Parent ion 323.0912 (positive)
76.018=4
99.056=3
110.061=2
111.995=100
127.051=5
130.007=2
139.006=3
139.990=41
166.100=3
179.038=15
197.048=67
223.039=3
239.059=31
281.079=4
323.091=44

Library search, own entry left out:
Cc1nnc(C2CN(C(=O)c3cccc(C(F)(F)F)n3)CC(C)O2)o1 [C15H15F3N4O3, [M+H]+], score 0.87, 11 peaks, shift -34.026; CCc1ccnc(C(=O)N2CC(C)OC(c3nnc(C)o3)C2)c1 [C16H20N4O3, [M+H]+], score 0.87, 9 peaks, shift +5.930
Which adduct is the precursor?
[M+H]+
Give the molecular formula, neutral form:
C14H15ClN4O3
Candidate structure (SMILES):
Cc1nnc(C2CN(C(=O)c3ccc(Cl)cn3)CC(C)O2)o1
Proper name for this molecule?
(2R,6R)-4-(5-chloropyridine-2-carbonyl)-2-methyl-6-(5-methyl-1,3,4-oxadiazol-2-yl)morpholine
Instrument:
Bruker timsTOF Pro 2
Energy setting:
20/40/60 eV combined
Collision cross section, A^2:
167.6
